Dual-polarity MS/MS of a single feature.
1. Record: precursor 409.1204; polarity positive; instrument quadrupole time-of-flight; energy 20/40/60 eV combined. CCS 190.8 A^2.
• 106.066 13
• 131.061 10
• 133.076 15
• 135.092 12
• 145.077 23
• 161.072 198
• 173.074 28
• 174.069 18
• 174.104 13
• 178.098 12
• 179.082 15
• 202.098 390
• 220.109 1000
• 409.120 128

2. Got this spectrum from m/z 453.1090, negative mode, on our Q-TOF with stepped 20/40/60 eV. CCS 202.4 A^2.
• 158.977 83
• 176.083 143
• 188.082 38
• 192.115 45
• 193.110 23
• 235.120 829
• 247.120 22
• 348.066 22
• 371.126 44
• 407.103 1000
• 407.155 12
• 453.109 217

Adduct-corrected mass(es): 408.1131 from 409.1204 as [M+H]+, 408.1108 from 453.1090 as [M+HCOO]-.
FORMULA	C19H22Cl2N4O2
FRAGMENTS	from the [M+H]+ precursor, 202.098 C11H12N3O+, 161.072 C9H9N2O+
SMILES	CC(=O)NCC1CCn2ncc(C(=O)NCCc3ccc(Cl)cc3Cl)c2C1
NAME	N-[2-(2,4-dichlorophenyl)ethyl]-5-(acetamidomethyl)-4H,5H,6H,7H-pyrazolo[1,5-a]pyridine-3-carboxamide
